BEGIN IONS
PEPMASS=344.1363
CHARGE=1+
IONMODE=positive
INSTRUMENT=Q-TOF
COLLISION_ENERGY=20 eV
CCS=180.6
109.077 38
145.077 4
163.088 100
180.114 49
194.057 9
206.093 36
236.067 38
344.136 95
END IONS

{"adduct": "[M+H]+", "neutral_mass": "343.1281", "precursor_ion": "C16H18N5O4+", "fragments": "180.114 C9H14N3O+, 163.088 C9H11N2O+, 109.077 C6H9N2+", "formula": "C16H17N5O4", "rdbe": "11", "groups": "amide, nitro, urea, benzene ring, pyridine", "smiles": "C(CNC(=O)Nc1cccc([N+](=O)[O-])c1)C(=O)Nc1cccc(C)n1"}
